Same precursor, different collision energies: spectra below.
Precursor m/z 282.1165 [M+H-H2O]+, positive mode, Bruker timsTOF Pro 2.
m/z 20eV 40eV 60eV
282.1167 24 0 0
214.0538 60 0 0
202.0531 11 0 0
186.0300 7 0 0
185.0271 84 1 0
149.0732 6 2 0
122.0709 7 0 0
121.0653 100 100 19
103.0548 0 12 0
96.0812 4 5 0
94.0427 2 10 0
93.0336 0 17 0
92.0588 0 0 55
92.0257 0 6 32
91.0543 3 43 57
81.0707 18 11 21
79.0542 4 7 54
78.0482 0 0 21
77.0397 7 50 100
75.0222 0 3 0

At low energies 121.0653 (C8H9O+) dominates the spectrum; 77.0397 (C6H5+) does so at high energies.
1. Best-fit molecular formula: C14H21NO4S
2. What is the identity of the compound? 3-ethoxy-N-{[(1R,2S)-2-hydroxycyclopentyl]methyl}benzene-1-sulfonamide
3. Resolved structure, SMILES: C1(O)CCCC1CNS(=O)(=O)c1cccc(OCC)c1
